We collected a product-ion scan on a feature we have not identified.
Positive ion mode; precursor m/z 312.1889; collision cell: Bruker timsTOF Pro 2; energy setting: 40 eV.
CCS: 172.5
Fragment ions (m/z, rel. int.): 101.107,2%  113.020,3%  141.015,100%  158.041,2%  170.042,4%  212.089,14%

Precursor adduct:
[M+H]+
Uncharged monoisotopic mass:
311.1809
Identify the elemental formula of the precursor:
C16H24F2N3O+
Assigned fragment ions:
212.089 C11H12F2NO+, 170.042 C8H6F2NO+, 141.015 C7H3F2O+
Suggest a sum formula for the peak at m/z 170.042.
C8H6F2NO+
Proposed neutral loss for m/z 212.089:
C5H12N2
Best-fit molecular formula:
C16H23F2N3O
From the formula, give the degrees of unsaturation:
6
Which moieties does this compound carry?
amide, tertiary amine, benzene ring, piperazine, aryl fluoride
Canonical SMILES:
CC(CNC(=O)c1ccc(F)c(F)c1)CN1CCN(C)CC1
